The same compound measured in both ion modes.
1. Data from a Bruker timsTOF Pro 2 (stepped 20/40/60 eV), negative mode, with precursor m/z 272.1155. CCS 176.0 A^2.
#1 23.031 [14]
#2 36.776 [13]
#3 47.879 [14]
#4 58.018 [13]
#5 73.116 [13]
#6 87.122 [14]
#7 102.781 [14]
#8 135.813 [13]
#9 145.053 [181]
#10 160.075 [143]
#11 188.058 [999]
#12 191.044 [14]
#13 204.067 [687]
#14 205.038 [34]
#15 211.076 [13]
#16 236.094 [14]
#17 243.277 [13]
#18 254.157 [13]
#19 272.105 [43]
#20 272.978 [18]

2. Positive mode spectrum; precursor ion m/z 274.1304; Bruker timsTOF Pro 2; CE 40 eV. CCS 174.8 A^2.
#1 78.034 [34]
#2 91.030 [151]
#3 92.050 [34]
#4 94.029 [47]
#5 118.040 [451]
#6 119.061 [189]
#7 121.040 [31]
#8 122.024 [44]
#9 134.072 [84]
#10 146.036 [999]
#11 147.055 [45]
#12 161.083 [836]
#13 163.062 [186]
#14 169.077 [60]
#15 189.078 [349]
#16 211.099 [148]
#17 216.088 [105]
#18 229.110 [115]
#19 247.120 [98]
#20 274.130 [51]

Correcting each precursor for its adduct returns 273.1228 from 272.1155 as [M-H]-; 273.1231 from 274.1304 as [M+H]+.
Question: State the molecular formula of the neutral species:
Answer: C13H15N5O2
Question: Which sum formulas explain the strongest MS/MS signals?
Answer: from the [M-H]- precursor, 188.058 C8H6N5O-; 145.053 C7H5N4-
Question: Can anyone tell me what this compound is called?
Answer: N-[(1r,3s)-3-hydroxy-3-methylcyclobutyl]-2-(1H-1,2,4-triazol-1-yl)pyridine-4-carboxamide
Question: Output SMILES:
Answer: CC1(O)CC(NC(=O)c2ccnc(-n3cncn3)c2)C1
